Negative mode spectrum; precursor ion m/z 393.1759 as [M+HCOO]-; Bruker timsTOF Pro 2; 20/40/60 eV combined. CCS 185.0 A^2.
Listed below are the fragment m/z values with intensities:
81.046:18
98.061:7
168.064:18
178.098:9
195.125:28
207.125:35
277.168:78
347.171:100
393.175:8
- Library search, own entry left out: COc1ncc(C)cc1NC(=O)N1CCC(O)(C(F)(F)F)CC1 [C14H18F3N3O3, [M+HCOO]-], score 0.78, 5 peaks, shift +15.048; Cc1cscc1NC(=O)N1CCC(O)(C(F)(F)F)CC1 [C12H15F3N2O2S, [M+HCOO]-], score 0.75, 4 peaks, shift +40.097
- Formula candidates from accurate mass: C15H23F3N4O2 (+1.1 ppm), C12H24N6O6 (+5.6 ppm), C17H30ClFN2S (-7.3 ppm), C10H21F5N8 (-9.3 ppm); 43 CHNOPSFCl formulas within 10 ppm
- Best-fit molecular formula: C15H23F3N4O2
- Which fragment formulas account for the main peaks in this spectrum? 347.171 C15H22F3N4O2-, 207.125 C10H15N4O-, 195.125 C9H15N4O-, 178.098 C9H12N3O-, 168.064 C6H9F3NO-, 98.061 C5H8NO-, 81.046 C4H5N2-
- Anyone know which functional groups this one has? alcohol; urea; piperidine; imidazole; trifluoromethyl
- SMILES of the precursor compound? Cc1nccn1CC(C)CNC(=O)N1CCC(O)(C(F)(F)F)CC1
